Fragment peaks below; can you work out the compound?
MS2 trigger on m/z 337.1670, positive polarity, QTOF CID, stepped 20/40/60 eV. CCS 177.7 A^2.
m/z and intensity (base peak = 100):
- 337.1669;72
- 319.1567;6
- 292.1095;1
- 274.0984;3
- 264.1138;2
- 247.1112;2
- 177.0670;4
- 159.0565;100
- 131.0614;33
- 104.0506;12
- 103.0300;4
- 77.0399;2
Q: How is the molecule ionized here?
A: [M+H]+
Q: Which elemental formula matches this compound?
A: C19H20N4O2
Q: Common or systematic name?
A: N-{4-[(dimethylcarbamoyl)methyl]phenyl}-5-methylimidazo[1,2-a]pyridine-2-carboxamide
Q: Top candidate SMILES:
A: Cc1cccc2nc(C(=O)Nc3ccc(CC(=O)N(C)C)cc3)cn12
